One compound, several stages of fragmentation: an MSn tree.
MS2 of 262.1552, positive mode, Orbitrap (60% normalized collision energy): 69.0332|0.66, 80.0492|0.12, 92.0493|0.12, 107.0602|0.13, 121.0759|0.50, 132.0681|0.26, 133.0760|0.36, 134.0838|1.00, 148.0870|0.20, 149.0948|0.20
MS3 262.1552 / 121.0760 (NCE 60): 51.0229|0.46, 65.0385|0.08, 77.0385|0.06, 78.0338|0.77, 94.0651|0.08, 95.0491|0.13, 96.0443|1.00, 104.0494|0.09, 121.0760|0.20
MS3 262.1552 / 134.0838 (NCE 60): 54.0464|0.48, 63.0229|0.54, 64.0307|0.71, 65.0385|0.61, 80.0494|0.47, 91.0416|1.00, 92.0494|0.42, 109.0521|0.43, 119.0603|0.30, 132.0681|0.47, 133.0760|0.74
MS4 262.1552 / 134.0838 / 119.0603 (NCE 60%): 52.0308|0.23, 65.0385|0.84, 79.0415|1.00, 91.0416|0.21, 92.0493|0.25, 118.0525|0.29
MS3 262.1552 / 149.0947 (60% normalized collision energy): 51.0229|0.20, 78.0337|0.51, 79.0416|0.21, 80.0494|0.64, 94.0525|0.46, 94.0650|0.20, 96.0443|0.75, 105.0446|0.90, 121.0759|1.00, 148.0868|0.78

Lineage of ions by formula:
C14H20N3O2+, minus C7H11NO2 gives C7H9N2+
C14H20N3O2+, minus C6H10NO2 gives C8H10N2+, minus CH3 gives C7H7N2+
C14H20N3O2+, minus C6H9O2 gives C8H11N3+
- By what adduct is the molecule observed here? [M+H]+
- What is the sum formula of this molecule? C14H19N3O2
- Structure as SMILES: O=C(NCc1ccnc(N2CCOCC2)c1)C1CC1
